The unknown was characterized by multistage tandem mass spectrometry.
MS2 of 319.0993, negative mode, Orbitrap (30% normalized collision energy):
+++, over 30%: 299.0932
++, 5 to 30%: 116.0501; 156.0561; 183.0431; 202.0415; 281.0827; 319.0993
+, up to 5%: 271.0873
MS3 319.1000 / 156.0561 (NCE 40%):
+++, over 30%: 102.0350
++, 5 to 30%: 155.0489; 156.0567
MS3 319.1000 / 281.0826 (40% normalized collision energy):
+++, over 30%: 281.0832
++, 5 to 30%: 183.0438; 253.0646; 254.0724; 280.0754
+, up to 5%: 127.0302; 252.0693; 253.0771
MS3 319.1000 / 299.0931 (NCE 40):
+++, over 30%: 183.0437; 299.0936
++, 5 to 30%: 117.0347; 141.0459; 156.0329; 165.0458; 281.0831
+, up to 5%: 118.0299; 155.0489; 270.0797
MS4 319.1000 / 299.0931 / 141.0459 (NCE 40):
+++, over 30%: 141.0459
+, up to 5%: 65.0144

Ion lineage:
C18H12FN4O-, minus C9H6FNO gives C9H6N3-
C18H12FN4O-, minus FH3O gives C18H9N4-
C18H12FN4O-, minus FH gives C18H11N4O-, minus C9H6N2O gives C9H5N2-
Identify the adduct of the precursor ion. [M-H]-
Empirical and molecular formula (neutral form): C18H13FN4O
Tentative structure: Cc1c(C#N)cccc1C(=O)Nc1cn[nH]c1-c1ccccc1F
